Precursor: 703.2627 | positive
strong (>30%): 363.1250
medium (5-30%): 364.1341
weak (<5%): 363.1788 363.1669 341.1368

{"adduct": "[2M+Na]+", "formula": "C18H20N4OS", "fragments": "363.1250 C18H20N4NaOS+", "instrument": "Bruker timsTOF Pro 2", "collision_energy": "stepped 20/40/60 eV", "ccs": "259.3"}
